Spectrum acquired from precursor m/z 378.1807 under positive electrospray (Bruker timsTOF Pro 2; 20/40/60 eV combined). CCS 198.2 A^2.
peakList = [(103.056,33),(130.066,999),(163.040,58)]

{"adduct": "[M+H]+", "formula": "C22H23N3O3", "rdbe": "13", "smiles": "COC(=O)c1ccc(C(=O)N2CCN(Cc3cc4ccccc4[nH]3)CC2)cc1"}
